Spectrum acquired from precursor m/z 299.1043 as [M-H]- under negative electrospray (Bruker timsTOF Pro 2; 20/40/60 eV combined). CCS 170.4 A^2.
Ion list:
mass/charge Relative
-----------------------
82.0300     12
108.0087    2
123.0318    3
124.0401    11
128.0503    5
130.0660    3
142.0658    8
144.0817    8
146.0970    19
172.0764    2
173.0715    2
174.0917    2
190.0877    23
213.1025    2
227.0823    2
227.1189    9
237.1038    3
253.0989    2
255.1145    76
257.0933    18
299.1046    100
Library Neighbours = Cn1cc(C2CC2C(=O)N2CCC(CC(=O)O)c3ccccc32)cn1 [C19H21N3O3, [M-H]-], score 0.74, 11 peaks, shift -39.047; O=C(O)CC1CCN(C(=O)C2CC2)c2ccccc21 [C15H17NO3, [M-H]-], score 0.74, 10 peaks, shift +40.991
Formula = C16H16N2O4
Neutral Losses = CO2 (carbon dioxide) to 255.1145
Name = 2-[1-(5-methyl-1,3-oxazole-4-carbonyl)-1,2,3,4-tetrahydroquinolin-4-yl]acetic acid
Smiles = Cc1ocnc1C(=O)N1CCC(CC(=O)O)c2ccccc21
